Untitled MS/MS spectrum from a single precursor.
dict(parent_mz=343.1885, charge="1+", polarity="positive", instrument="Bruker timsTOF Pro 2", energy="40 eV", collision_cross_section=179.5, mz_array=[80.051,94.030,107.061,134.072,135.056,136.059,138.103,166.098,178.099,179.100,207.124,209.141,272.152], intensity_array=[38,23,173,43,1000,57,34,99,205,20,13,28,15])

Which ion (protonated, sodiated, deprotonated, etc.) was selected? [M+H]+. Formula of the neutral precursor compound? C17H22N6O2. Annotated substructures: amide, aniline nitrogen, morpholine, pyrimidine. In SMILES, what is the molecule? O1CCN(C(=O)c2cnc(C)nc2C)CC1c1ccnc(N(C)C)n1. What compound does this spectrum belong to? 4-[4-(2,4-dimethylpyrimidine-5-carbonyl)morpholin-2-yl]-N,N-dimethylpyrimidin-2-amine.
